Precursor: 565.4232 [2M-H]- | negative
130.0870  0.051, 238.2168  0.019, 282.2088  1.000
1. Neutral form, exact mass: 283.2147
2. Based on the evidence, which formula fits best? C16H29NO3
3. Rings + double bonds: 3
4. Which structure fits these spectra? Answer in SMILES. CC(C)CC(NC(=O)C1CCC(C(C)C)CC1)C(=O)O
5. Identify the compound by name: (2R)-4-methyl-2-{[(1r,4r)-4-(propan-2-yl)cyclohexyl]formamido}pentanoic acid
6. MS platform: Bruker timsTOF Pro 2
7. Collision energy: 40 eV
8. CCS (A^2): 253.9
